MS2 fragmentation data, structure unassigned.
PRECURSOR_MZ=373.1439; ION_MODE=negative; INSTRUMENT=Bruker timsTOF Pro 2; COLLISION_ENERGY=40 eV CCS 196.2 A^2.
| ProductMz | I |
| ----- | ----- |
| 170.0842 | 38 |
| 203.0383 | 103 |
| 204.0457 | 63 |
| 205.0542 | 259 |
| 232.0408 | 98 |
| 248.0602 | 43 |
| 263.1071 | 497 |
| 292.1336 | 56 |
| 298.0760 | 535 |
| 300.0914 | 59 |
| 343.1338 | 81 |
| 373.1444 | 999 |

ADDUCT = [M-H]-
NEUTRAL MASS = 374.1510
PRECURSOR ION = C19H22ClN4O2-
FORMULA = C19H23ClN4O2
RDBE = 10
SMILES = CCc1[nH]c(-c2ccc(Cl)cc2)nc1C(=O)N1CC2OCCN(C)C2C1
